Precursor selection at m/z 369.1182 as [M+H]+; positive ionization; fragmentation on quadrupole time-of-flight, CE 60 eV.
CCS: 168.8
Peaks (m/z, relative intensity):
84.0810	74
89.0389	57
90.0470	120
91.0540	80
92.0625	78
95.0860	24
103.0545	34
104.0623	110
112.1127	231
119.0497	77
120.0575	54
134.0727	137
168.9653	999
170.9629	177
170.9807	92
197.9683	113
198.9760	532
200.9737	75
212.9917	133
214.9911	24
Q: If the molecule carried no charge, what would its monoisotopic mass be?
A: 368.1099
Q: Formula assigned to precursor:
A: C17H26BrN2O2+
Q: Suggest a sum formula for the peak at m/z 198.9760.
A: C8H8BrO+
Q: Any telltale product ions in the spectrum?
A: 91.0540 = benzyl/tropylium
Q: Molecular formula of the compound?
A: C17H25BrN2O2
Q: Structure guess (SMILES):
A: COc1ccc(Br)cc1CCC(=O)N1CCCC(C(C)N)C1
